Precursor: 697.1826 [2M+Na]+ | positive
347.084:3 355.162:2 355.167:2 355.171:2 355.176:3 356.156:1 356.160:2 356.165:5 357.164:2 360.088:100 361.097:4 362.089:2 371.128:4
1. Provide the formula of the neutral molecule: C16H19NO5S
2. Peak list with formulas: 360.088 C16H19NNaO5S+
3. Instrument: Bruker timsTOF Pro 2
4. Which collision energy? 20 eV
5. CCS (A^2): 256.9
